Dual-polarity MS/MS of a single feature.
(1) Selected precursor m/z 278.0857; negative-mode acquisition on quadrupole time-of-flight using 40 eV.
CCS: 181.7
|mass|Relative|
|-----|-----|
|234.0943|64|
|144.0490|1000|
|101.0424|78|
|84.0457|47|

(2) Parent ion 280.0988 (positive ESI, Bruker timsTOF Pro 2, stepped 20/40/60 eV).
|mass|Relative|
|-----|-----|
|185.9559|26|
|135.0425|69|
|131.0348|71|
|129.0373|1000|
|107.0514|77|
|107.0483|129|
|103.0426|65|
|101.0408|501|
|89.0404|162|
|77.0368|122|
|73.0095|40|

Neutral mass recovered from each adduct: 279.0930 from 278.0857 as [M-H]-; 279.0915 from 280.0988 as [M+H]+.
Question: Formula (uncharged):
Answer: C14H17NO3S
Question: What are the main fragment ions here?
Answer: from the [M+H]+ precursor, 129.0373 C6H9OS+, 107.0483 C7H7O+, 101.0408 C5H9S+, 89.0404 C4H9S+, 77.0368 C6H5+
Question: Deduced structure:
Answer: O=C(O)c1ccc(CNC(=O)C2CCSCC2)cc1
